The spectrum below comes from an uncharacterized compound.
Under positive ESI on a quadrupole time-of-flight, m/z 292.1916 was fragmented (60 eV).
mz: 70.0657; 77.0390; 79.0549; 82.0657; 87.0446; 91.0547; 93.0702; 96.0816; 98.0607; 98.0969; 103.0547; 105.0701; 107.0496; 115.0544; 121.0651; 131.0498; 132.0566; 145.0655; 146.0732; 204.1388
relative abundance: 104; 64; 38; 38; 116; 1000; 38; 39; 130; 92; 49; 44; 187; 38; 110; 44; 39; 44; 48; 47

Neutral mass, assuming [M+H]+: 292.1916 - 1.0073 = 291.1843 Da.
Mass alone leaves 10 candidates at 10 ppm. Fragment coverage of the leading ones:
C17H25NO3 +3.0 ppm, 100%
C15H22FN5 -5.5 ppm, 79%
C11H26N5O2P +6.6 ppm, 30%
C10H22FN7O2 +8.3 ppm, 32%
m/z 87.0446 unexplained by C15H22FN5; explained by C17H25NO3 as C4H7O2+.
The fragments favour C17H25NO3 (+3.0 ppm; RDBE 6).
Working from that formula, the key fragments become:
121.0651 C8H9O+, loss of C9H17NO2
107.0496 C7H7O+, loss of C10H19NO2
98.0969 C6H12N+, loss of C11H14O3
98.0607 C5H8NO+, loss of C12H18O2
91.0547 C7H7+, loss of C10H19NO3; benzyl/tropylium
87.0446 C4H7O2+, loss of C13H19NO
70.0657 C4H8N+, loss of C13H18O3
Rough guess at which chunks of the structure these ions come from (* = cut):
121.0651 *Cc1ccccc1OC
107.0496 *c1ccccc1OC
91.0547 *Cc1ccccc1*
87.0446 *CCCC(=O)O
Annotation: c1ccc(CC2CCN(CCCC(=O)O)CC2)c(OC)c1, C17H25NO3
